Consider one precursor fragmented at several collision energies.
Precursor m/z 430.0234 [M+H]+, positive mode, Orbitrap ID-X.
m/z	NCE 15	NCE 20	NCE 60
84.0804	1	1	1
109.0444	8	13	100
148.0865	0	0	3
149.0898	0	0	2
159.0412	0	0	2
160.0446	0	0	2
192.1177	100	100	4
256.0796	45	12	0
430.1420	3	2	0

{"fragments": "109.0444 C7H6F+", "formula": "C16H17BrFN3O3S", "smiles": "O=S(=O)(Cc1ccc(F)cc1)N1CCCC(Oc2ncc(Br)cn2)C1"}
